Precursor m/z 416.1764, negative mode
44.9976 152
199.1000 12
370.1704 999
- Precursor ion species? [M+HCOO]-
- Exact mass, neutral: 371.1780
- Formula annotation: C19H25N5OS
- Top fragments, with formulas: 370.1704 C19H24N5OS-
- Which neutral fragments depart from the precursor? CH2O2 (formic acid from the adduct) to 370.1704
- Structural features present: amide; thioether; pyridine; imidazole
- Top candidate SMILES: O=C(Cn1ccnc1-c1ccnc(N2CCSCC2)c1)NC1CCCC1
- MS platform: Orbitrap ID-X
- Collision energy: NCE 15%
